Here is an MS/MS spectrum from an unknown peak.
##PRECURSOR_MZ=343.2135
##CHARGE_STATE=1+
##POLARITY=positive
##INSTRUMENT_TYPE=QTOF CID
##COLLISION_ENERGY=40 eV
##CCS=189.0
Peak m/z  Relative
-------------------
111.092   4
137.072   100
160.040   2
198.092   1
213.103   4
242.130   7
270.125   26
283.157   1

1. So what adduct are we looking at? [M+H]+
2. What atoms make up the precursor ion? C19H27N4O2+
3. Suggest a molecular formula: C19H26N4O2
4. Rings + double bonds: 9
5. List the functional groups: amide, benzene ring, pyrazole
6. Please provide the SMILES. Cc1ccc(NC(=O)c2c(C)nn(C)c2C)cc1C(=O)N(C)C(C)C
